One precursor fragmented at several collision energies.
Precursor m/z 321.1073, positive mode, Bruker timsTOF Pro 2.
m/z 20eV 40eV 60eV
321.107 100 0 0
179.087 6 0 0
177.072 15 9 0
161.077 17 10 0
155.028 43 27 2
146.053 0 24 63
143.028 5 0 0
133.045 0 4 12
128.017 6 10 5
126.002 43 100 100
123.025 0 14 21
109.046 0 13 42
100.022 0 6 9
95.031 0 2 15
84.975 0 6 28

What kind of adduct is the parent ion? [M+H]+. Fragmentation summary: 177.072 C11H10FO+, 161.077 C11H10F+, 146.053 C10H7F+, 133.045 C9H6F+, 123.025 C7H4FO+, 109.046 C7H6F+, 95.031 C6H4F+. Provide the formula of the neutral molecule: C16H17FN2O2S. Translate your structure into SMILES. Cc1nscc1C(=O)NCC1CCOC1c1ccc(F)cc1.
